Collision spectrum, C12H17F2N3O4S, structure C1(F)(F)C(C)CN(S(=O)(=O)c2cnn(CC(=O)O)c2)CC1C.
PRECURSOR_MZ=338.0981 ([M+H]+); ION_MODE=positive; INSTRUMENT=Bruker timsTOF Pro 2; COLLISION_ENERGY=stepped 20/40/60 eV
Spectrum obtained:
338.0982=71 C12H18F2N3O4S+
318.0930=22 C12H17FN3O4S+
298.0859=4 C12H16N3O4S+
292.0934=11 C11H16F2N3O2S+
218.0235=12 C6H8N3O4S+
190.9945=6
188.9971=100 C5H5N2O4S+
148.0938=11 C7H12F2N+
145.0070=23 C4H5N2O2S+
130.1031=10 C7H13FN+
108.0818=3
97.0400=6 C4H5N2O+
86.0239=11
81.0448=5 C4H5N2+
